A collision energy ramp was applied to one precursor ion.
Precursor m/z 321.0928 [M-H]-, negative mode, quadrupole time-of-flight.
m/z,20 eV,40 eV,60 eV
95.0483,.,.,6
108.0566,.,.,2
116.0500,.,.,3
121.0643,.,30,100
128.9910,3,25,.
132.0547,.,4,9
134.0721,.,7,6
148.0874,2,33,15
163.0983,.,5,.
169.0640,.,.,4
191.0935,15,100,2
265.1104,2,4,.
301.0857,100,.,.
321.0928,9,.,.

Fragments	301.0857 C15H14ClN4O-, 191.0935 C9H11N4O-, 148.0874 C8H10N3-, 128.9910 C6H3ClF-
Formula	C15H16ClFN4O
Smiles	Cc1nc(C2CCCCN2C(=O)c2cccc(Cl)c2F)n[nH]1
